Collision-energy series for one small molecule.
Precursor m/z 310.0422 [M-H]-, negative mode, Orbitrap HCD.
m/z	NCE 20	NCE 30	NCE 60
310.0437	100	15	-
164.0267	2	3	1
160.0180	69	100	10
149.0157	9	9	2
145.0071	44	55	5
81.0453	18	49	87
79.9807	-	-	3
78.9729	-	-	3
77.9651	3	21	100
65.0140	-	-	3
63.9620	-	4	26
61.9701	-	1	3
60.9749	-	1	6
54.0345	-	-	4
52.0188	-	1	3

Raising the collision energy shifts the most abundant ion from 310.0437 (C13H13ClN3O2S-) to 77.9651 (NO2S-).
{"fragments": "160.0180 C4H6N3O2S-, 145.0071 C4H5N2O2S-, 81.0453 C4H5N2-, 77.9651 NO2S-, 63.9620 O2S-", "formula": "C13H14ClN3O2S", "smiles": "O=S(=O)(NC1CCc2c(Cl)cccc21)c1cnn(C)c1"}
